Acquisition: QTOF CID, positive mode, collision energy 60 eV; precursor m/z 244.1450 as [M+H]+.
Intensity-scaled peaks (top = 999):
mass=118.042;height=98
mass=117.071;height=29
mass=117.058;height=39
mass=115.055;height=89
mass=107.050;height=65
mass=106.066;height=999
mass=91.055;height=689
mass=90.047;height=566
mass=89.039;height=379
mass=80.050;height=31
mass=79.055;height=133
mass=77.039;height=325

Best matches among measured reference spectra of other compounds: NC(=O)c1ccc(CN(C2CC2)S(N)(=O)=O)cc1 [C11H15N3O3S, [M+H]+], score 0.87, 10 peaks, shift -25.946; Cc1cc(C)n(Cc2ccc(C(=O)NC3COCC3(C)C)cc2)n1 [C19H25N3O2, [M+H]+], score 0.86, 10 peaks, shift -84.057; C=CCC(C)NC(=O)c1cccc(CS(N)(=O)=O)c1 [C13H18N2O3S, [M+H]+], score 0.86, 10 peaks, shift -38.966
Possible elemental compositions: C6H19ClFN7 (+1.1 ppm), C14H17N3O (+2.3 ppm), C13H22ClNO (-5.2 ppm), C8H19F2N3O3 (-7.1 ppm); 8 CHNOPSFCl formulas within 10 ppm
Identify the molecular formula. C14H17N3O
Do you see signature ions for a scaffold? 91.055 = benzyl/tropylium, 77.039 = phenyl
Structure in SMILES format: n1(Cc2ccc(C(=O)NC(C)C)cc2)cccn1
